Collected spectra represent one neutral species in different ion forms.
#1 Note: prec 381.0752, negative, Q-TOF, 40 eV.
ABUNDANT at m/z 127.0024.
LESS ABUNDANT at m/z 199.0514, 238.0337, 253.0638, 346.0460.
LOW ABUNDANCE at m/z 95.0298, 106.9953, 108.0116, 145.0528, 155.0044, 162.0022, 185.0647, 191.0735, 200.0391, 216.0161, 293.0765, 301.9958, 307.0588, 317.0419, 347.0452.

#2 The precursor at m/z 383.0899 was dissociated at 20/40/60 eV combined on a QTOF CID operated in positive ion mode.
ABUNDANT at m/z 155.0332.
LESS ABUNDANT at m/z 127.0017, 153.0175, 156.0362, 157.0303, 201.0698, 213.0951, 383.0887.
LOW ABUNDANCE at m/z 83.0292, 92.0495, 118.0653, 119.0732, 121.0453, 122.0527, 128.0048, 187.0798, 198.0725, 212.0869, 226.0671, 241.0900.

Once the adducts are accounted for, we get 382.0825 from 381.0752 as [M-H]-, 382.0826 from 383.0899 as [M+H]+.
Provide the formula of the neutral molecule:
C17H19FN2O3S2
Key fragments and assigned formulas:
from the [M+H]+ precursor, 155.0332 C8H8FS+, 153.0175 C8H6FS+, 127.0017 C6H4FS+, 119.0732 C8H9N+
Structural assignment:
CC(Sc1ccccc1F)C(=O)Nc1cccc(S(=O)(=O)N(C)C)c1
